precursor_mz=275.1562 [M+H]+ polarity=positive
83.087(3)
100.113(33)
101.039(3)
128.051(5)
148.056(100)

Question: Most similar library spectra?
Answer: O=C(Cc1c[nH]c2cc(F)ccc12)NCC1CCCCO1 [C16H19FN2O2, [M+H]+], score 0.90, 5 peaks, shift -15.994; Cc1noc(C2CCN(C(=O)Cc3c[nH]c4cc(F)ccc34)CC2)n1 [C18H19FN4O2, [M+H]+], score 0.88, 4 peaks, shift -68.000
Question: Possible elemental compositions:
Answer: C16H19FN2O (+2.9 ppm), C6H20F2N8S (-3.8 ppm), C9H16F2N8 (+8.5 ppm); 16 CHNOPSFCl formulas within 10 ppm
Question: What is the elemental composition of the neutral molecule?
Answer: C16H19FN2O
Question: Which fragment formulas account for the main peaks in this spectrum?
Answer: 148.056 C9H7FN+, 100.113 C6H14N+, 83.087 C6H11+
Question: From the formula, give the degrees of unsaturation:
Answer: 8
Question: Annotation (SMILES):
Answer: c1cc2c(CC(=O)NC3(C(C)C)CC3)c[nH]c2cc1F
Question: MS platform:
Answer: Bruker timsTOF Pro 2
Question: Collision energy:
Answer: 40 eV
Question: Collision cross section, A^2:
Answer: 163.8
